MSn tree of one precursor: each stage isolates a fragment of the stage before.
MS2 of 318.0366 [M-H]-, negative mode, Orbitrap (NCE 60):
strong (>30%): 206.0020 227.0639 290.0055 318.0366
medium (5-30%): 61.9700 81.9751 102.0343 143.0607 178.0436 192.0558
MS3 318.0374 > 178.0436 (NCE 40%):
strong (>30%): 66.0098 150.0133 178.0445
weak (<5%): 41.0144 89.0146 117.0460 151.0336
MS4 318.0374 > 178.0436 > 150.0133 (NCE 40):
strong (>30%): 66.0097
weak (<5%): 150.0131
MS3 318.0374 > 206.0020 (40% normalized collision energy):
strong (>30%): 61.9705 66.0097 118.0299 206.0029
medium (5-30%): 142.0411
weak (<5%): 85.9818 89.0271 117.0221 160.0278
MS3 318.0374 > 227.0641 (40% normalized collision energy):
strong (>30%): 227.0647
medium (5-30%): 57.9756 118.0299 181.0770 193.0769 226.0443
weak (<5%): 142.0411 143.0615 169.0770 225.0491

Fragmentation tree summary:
C14H12N3O2S2- -(C6H4O2S)-> C8H8N3S- -(C2H4)-> C6H4N3S-
C14H12N3O2S2- -(CHNO2S)-> C13H11N2S-
Question: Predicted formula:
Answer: C14H13N3O2S2
Question: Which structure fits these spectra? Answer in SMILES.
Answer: O=S1(=O)N=C(Nc2nc3c(s2)CCCC3)c2ccccc21
